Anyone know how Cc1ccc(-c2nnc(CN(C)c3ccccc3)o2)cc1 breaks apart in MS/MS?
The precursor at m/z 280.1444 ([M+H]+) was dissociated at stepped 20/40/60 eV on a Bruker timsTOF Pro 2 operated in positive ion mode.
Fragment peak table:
77.0389 83
91.0550 62
104.0508 49
105.0581 55
118.0660 35
120.0816 999
133.0767 30
280.1444 36
CCS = 171.3
